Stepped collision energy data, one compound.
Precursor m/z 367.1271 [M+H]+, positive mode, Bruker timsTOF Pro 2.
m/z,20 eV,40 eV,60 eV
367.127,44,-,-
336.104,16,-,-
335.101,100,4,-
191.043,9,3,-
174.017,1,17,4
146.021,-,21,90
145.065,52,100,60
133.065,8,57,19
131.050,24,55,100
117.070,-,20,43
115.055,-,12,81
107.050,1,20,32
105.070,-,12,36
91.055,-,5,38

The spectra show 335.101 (C17H14F3N2O2+) as the strongest signal at low energy, with 131.050 (C9H7O+) taking its place at high energy.
Fragments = 335.101 C17H14F3N2O2+, 174.017 C7H3F3NO+, 146.021 C6H3F3N+, 145.065 C10H9O+, 133.065 C9H9O+, 131.050 C9H7O+, 117.070 C9H9+, 115.055 C9H7+
Formula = C18H17F3N2O3
Smiles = COCC1(NC(=O)c2cccc(C(F)(F)F)n2)COc2ccccc2C1
